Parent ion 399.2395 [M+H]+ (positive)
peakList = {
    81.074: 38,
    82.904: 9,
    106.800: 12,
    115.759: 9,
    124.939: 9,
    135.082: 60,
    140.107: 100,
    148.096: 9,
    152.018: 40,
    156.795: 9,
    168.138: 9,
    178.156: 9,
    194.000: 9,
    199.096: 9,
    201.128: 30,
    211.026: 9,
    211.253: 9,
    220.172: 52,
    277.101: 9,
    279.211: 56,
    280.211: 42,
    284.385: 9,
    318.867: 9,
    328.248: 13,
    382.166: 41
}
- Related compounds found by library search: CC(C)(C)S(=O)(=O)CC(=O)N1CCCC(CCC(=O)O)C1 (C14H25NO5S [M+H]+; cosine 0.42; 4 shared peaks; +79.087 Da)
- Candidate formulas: C14H32ClFN8O2 (+0.4 ppm), C21H38Cl2F2 (+0.9 ppm), C22H30N4O3 (+1.1 ppm), C21H34O7 (+4.4 ppm), C19H40ClO4P (-7.7 ppm); 58 CHNOPSFCl formulas within 10 ppm
- Chemical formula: C22H30N4O3
- Annotate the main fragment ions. 168.138 C10H18NO+; 140.107 C8H14NO+; 135.082 C9H11O+
- Assigned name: 3-(1-acetylpiperidin-4-yl)-N-{4-[(5-cyanopyridin-2-yl)oxy]cyclohexyl}propanamide
- Assigned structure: CC(=O)N1CCC(CCC(=O)NC2CCC(Oc3ccc(C#N)cn3)CC2)CC1
- Which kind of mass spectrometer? Bruker timsTOF Pro 2
- Which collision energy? 20/40/60 eV combined
- CCS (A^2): 279.4
